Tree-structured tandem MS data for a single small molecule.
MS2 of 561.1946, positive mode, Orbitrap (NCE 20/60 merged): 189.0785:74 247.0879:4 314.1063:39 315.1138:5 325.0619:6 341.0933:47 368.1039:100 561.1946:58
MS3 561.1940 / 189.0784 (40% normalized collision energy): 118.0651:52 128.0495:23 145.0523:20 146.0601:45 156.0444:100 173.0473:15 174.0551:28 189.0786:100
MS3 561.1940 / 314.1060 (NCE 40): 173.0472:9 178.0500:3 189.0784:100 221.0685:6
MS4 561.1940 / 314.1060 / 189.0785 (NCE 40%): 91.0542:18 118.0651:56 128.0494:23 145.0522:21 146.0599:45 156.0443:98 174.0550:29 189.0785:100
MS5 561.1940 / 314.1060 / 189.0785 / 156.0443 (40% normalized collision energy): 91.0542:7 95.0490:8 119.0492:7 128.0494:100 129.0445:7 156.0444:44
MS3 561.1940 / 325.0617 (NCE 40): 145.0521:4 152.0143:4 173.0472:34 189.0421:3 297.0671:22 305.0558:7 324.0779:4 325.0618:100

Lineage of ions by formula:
C30H27F2N4O5+, minus C13H12FN2O2 gives C17H15FN2O3+, minus C6H4FNO gives C11H11NO2+, minus CH5O gives C10H6NO+
C30H27F2N4O5+, minus C13H17FN2O gives C17H10FN2O4+
{"adduct": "[M+H]+", "formula": "C30H26F2N4O5", "class": "Anilides", "smiles": "CCOc1cn(-c2ccc(F)cc2C)nc1C(=O)Nc1ccc(Oc2ccnc3cc(OC)c(OC)cc23)c(F)c1"}
